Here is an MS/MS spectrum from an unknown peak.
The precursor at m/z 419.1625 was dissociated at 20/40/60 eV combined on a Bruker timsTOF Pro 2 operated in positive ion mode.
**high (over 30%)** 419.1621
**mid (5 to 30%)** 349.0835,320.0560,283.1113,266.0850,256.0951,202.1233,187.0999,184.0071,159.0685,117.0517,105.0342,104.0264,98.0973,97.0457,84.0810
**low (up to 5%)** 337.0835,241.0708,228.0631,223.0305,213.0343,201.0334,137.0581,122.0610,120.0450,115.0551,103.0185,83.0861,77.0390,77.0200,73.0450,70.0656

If [M+H]+ is correct, the neutral compound is 419.1625 - 1.0073 = 418.1552 Da.
Formula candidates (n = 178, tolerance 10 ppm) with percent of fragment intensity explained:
C15H27N6O4PS 0.0 ppm, 91%
C23H23N4O2P -1.5 ppm, 93%
C17H20ClFN10 +1.7 ppm, 96%
C19H25F3N2O3S +3.4 ppm, 96%
Tie-break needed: C19H25F3N2O3S = C17H20ClFN10 on fragment coverage. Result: C19H25F3N2O3S (+3.4 ppm, RDBE 7).
Product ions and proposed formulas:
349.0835 C14H16F3N2O3S+, loss of C5H10
320.0560 C13H13F3NO3S+, loss of C6H13N
283.1113 C13H19N2O3S+, loss of C6H7F3
266.0850 C13H16NO3S+, loss of C6H10F3N
256.0951 C13H13F3NO+, loss of C6H13NO2S
98.0973 C6H12N+, loss of C13H14F3NO3S
84.0810 C5H10N+, loss of C14H16F3NO3S; tetrahydropyridinium (piperidine type)
Substructures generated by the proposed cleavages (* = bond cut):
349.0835 *CN(*)S(=O)(=O)c1ccc(C(=O)NC(C)(C2CC2)C(F)(F)F)cc1
320.0560 *S(=O)(=O)c1ccc(C(=O)NC(C)(C2CC2)C(F)(F)F)cc1
283.1113 *NC(=O)c1ccc(S(=O)(=O)N2CCCCC2C)cc1
266.0850 *C(=O)c1ccc(S(=O)(=O)N2CCCCC2C)cc1
Candidate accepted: C(F)(F)(F)C(C)(NC(=O)c1ccc(S(=O)(=O)N2CCCCC2C)cc1)C1CC1, C19H25F3N2O3S.
